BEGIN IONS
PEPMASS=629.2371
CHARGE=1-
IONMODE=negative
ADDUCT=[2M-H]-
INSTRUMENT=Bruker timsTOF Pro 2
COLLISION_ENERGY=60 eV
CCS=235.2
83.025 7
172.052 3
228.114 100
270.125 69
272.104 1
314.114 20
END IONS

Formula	C16H17N3O4
Fragments	314.114 C16H16N3O4-, 270.125 C15H16N3O2-, 228.114 C13H14N3O-
Smiles	Cc1nc(-c2cccc(C(=O)N3CCCC(C(=O)O)C3)c2)no1
